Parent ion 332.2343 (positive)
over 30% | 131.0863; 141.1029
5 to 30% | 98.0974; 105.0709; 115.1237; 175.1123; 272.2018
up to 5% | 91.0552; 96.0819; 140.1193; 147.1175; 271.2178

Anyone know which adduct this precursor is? [M+H]+
What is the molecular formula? C19H29N3O2
For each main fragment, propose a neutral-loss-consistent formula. 272.2018 C18H26NO+; 175.1123 C12H15O+; 141.1029 C7H13N2O+; 140.1193 C7H14N3+; 131.0863 C10H11+; 115.1237 C6H15N2+; 105.0709 C8H9+; 98.0974 C6H12N+
Which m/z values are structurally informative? 91.0552 = benzyl/tropylium
Substructures: amide; urea; benzene ring; piperidine
2D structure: Cc1ccc(CCCCC(=O)N2CCCCC2CNC(N)=O)cc1
Which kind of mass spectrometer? Bruker timsTOF Pro 2
Energy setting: 40 eV
